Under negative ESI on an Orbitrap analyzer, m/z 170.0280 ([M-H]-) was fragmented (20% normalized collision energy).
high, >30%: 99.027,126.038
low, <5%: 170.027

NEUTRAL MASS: 171.0354
FORMULA: C7H9NO2S
PRECURSOR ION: C7H8NO2S-
GROUPS: carboxylic acid; thiazole
SMILES: CC(C)c1ncsc1C(=O)O
NAME: 4-Isopropylthiazole-5-carboxylic acid
